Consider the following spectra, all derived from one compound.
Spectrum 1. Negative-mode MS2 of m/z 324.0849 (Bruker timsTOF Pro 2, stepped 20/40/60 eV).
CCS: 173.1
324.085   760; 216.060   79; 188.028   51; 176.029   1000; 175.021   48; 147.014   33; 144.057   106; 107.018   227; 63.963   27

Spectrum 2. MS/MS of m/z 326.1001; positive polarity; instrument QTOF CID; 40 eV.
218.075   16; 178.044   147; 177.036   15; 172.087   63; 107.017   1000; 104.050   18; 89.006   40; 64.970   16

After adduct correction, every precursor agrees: 325.0922 from 324.0849 as [M-H]-, 325.0928 from 326.1001 as [M+H]+.
Elemental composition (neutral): C14H19N3O2S2
Fragment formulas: from the [M+H]+ precursor, 178.044 C8H8N3S+; 107.017 C3H7O2S+; 89.006 C3H5OS+
Report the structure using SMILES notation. CC(C)S(=O)(=O)CCCSc1nnc(-c2ccccc2)[nH]1
